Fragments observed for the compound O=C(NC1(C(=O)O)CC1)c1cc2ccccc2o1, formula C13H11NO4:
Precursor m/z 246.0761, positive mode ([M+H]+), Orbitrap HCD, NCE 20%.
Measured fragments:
[56.049|76; 131.049|33; 145.028|268; 200.070|999; 228.065|412; 246.076|27]
